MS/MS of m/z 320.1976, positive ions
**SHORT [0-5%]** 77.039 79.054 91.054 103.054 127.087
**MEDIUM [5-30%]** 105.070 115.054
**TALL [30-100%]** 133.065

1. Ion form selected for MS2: [M+H]+
2. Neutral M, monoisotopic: 319.1896
3. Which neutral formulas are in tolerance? C10H25N9OS (+0.1 ppm), C14H26FN3O4 (-1.3 ppm), C17H25N3O3 (+2.3 ppm), C12H26ClN7O (+5.0 ppm), C14H29N3O3S (-8.3 ppm); 17 CHNOPSFCl formulas within 10 ppm
4. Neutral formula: C17H25N3O3
5. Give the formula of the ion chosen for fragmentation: C17H26N3O3+
6. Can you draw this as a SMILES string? CCc1ccccc1C(=O)N1CCOC(CN(C)CC(N)=O)C1
7. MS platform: Bruker timsTOF Pro 2
8. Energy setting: 40 eV
9. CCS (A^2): 174.6
